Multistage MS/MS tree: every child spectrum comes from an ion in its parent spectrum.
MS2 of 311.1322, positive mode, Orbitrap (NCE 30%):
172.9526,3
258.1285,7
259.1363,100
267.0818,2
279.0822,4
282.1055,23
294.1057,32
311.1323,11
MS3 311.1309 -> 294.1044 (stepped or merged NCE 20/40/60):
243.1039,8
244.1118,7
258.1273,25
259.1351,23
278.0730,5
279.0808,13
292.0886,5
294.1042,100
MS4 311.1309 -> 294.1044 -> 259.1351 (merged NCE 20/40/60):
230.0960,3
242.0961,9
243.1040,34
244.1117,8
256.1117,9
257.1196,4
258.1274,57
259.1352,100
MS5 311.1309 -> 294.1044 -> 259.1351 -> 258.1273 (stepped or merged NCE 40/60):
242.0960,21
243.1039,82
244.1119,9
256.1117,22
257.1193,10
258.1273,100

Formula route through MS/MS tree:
C19H20ClN2+ -(H3N)-> C19H17ClN+ -(Cl)-> C19H17N+ -(H)-> C19H16N+
{"adduct": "[M+H]+", "formula": "C19H19ClN2", "name": "Desloratadine", "smiles": "Clc1ccc2c(c1)CCc1cccnc1C2=C1CCNCC1"}
